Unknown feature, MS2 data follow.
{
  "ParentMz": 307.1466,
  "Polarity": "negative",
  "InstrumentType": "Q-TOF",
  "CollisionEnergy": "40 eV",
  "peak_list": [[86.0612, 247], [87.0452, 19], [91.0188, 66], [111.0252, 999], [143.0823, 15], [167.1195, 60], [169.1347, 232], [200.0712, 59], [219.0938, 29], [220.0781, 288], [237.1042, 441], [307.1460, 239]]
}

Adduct [M-H]- -> M = 307.1466 + 1.0073 = 308.1539 Da
Formula: C16H21FN2O3, +0.8 ppm, RDBE 7 (one of 26 candidates at 10 ppm).
Assign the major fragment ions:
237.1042 C12H14FN2O2-, loss of C4H6O
220.0781 C12H11FNO2-, loss of C4H9NO
169.1347 C9H17N2O-, loss of C7H3FO2
167.1195 C9H15N2O-, loss of C7H5FO2
111.0252 C6H4FO-, loss of C10H16N2O2
91.0188 C6H3O-, loss of C10H17FN2O2
86.0612 C4H8NO-, loss of C12H12FNO2
Possible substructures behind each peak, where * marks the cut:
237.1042 *NC1CCCN(C(=O)c2c(O)cccc2F)C1
220.0781 *C1CCCN(C(=O)c2c(O)cccc2F)C1
169.1347 *N1CCCC(NC(=O)C(C)C)C1
167.1195 *N1CCCC(NC(=O)C(C)C)C1
Structure: CC(C)C(=O)NC1CCCN(C(=O)c2c(O)cccc2F)C1 (C16H21FN2O3).
